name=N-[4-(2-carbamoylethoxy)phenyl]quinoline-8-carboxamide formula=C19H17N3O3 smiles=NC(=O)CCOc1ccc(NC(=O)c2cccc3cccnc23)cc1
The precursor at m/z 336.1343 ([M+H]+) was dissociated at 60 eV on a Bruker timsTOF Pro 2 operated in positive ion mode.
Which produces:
**Strong [above 30% of base peak]** 128.0499 [C9H6N+]
**Medium [5-30%]** 247.0867 [C16H11N2O+]	156.0447 [C10H6NO+]	101.0389 [C8H5+]	77.0388 [C6H5+]
**Weak [below 5%]** 218.0827	217.0763 [C15H9N2+]	155.0615 [C10H7N2+]
Collision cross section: 188.6
